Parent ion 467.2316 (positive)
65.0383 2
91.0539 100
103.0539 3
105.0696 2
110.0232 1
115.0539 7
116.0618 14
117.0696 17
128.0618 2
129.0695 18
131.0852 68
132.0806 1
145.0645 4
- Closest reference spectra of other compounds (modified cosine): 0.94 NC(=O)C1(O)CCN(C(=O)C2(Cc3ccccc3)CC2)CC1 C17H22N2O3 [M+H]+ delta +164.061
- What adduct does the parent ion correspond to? [M+H]+
- Formula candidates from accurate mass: C30H30N2O3 (-2.8 ppm), C27H40Cl2S (+3.3 ppm), C20H39ClF3O4P (+3.6 ppm), C18H36ClN6O4P (+4.1 ppm); 96 CHNOPSFCl formulas within 5 ppm
- Formula: C30H30N2O3
- Exercise: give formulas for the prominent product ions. 131.0852 C10H11+, 129.0695 C10H9+, 117.0696 C9H9+, 116.0618 C9H8+, 91.0539 C7H7+
- Tentative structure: CN(C(=O)C1C2C3C=CC(C4C(=O)N(Cc5ccccc5)C(=O)C34)C12)C1CC(c2ccccc2)C1
- Which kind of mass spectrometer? Orbitrap ID-X
- Which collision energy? 60% (normalized)
